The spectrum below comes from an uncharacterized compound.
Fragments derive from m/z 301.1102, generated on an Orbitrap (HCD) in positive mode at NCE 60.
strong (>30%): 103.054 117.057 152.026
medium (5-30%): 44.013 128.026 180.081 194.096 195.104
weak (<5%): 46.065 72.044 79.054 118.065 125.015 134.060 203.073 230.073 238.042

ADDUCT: [M+H]+
FORMULA: C17H17ClN2O
SMILES: CCN=C1Nc2ccc(Cl)cc2C(C)(c2ccccc2)O1
